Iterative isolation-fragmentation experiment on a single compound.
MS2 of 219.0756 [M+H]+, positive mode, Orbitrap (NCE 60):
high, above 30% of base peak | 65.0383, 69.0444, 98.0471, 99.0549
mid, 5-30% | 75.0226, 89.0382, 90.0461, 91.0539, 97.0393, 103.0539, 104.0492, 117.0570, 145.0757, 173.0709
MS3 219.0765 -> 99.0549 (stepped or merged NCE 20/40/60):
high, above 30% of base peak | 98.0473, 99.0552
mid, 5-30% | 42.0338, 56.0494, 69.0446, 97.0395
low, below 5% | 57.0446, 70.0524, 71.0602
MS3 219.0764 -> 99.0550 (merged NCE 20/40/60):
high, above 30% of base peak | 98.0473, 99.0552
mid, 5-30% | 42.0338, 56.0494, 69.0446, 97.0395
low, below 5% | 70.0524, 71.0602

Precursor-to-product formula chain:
C11H11N2O3+ -(C7H4O2)-> C4H7N2O+
C11H11N2O3+ -(C7H4O2)-> C4H7N2O+
FORMULA	C11H10N2O3
SMILES	Cn1ccnc1Oc1cccc(C(=O)O)c1
